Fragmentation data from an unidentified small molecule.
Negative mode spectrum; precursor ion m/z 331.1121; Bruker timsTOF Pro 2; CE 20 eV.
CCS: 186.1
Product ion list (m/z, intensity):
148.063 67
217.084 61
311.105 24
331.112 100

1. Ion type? [M-H]-
2. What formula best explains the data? C15H14F2N6O
3. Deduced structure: Cc1cc(NCCNC(=O)c2ccc(F)cc2F)n2ncnc2n1
